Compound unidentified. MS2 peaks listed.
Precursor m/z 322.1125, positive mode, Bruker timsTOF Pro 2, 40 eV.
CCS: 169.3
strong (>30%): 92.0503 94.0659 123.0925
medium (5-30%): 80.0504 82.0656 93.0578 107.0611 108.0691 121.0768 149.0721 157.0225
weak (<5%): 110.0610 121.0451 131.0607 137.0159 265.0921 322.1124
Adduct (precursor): [M+H]+. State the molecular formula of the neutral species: C16H17ClFN3O. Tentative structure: CN(Cc1cccnc1)C(=O)NCCc1c(F)cccc1Cl.
